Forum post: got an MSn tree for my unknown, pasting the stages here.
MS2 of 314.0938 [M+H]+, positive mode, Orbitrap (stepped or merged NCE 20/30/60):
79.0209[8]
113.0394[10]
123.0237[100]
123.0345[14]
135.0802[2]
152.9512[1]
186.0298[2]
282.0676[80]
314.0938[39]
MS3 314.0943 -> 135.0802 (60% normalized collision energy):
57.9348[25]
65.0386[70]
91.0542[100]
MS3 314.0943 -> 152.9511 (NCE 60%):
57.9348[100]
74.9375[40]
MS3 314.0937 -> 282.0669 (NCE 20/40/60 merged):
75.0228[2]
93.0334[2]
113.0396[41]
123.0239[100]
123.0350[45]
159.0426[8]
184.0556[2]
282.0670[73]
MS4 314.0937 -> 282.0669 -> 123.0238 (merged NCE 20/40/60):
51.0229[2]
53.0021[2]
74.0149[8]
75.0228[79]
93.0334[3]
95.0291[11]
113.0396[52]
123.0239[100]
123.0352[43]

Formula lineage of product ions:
C16H13FN3O3+ -(CH4O)-> C15H9FN3O2+ -(C8H5N3O)-> C7H4FO+
Formula: C16H12FN3O3
Smiles: COC(=O)Nc1nc2ccc(C(=O)c3ccc(F)cc3)cc2[nH]1
Name: Flubendazole
